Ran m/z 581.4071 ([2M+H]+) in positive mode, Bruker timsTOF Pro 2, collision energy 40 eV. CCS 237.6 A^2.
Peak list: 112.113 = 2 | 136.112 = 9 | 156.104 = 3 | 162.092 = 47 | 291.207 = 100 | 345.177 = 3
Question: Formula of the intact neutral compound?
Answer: C17H26N2O2
Question: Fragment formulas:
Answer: 291.207 C17H27N2O2+, 162.092 C10H12NO+, 136.112 C9H14N+
Question: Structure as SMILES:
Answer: CN(C(=O)c1ccn(C)c1C1CCC1)C1CCCCC1O
